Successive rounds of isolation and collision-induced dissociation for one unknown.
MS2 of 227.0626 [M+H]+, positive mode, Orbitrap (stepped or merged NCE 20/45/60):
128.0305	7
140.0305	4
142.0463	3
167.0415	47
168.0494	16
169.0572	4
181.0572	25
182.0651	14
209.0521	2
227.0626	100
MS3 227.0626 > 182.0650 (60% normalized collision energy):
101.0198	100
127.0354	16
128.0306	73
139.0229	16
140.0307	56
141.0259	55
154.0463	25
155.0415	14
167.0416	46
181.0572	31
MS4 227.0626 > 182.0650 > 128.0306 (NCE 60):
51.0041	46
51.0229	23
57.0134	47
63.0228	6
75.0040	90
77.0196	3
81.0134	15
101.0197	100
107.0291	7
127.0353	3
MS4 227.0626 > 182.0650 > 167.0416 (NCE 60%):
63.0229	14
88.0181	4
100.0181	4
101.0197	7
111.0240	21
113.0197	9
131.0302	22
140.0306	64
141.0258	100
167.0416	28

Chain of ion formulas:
C10H9F2N2O2+ -(CHO2)-> C9H8F2N2+ -(CH3)-> C8H5F2N2+
{"formula": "C10H8F2N2O2", "smiles": "O=C(O)Cn1c(C)nc2cc(F)c(F)cc21", "name": "2-(5,6-difluoro-2-methyl-1H-1,3-benzodiazol-1-yl)acetic acid"}
